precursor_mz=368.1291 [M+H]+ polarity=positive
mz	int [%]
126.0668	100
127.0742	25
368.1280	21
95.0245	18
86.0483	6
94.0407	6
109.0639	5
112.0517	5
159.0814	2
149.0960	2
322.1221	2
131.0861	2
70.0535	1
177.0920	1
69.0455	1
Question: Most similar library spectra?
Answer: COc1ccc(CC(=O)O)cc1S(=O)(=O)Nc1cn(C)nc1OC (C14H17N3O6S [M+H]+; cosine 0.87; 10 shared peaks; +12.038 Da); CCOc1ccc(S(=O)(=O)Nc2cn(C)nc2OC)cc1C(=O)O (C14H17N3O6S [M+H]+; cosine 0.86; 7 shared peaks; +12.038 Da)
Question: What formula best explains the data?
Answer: C16H21N3O5S
Question: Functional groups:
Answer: carboxylic acid, methoxy, sulfonamide, benzene ring, pyrazole
Question: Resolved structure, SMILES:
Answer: COc1nn(C)cc1NS(=O)(=O)c1c(C)cc(C)c(CC(=O)O)c1C
Question: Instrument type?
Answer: Bruker timsTOF Pro 2
Question: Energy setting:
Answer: 20/40/60 eV combined
Question: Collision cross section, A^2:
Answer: 251.3
